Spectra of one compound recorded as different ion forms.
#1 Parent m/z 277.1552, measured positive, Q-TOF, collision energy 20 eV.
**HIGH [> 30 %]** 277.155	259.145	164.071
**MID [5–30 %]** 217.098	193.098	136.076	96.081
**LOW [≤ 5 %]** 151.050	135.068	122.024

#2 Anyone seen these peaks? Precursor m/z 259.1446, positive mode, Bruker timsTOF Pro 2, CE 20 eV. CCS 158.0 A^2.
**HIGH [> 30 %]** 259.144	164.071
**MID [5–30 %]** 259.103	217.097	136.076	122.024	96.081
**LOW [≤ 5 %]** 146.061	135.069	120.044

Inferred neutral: 276.1479 from 277.1552 as [M+H]+, 276.1479 from 259.1446 as [M+H-H2O]+
1. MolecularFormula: C15H20N2O3
2. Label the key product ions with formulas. from the [M+H-H2O]+ precursor, 217.097 C12H13N2O2+; 164.071 C9H10NO2+; 136.076 C8H10NO+; 122.024 C6H4NO2+; 96.081 C6H10N+
3. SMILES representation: CCCOc1cccnc1C(=O)N1CC(O)C2(CC2)C1
